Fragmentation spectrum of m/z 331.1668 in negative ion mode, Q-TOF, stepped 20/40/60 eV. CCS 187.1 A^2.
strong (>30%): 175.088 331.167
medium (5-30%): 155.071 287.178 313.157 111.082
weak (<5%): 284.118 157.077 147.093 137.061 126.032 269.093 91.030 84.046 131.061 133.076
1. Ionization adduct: [M-H]-
2. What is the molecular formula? C18H24N2O4
3. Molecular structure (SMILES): CCC(CC)(CC(=O)Nc1cccc(N2CCCC2=O)c1)C(=O)O
